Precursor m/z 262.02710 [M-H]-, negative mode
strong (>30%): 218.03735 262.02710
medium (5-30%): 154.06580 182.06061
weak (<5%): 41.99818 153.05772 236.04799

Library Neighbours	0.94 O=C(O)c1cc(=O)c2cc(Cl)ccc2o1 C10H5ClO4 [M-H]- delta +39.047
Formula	C13H10ClNO3
Precursor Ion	C13H9ClNO3-
Fragments	218.03735 C12H9ClNO-, 182.06061 C12H8NO-, 154.06580 C11H8N-, 41.99818 CNO-
Neutral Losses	CO2 (carbon dioxide) to 218.03735
Diagnostic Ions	41.99818 = cyanate
Groups	carboxylic acid; benzene ring; pyridine; aryl chloride
Smiles	O=C(O)c1ccc(=O)n(Cc2ccccc2Cl)c1
Instrument	Orbitrap ID-X, MSn scans merged into one pseudo-MS2
Collision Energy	NCE 20/30/40/60 merged
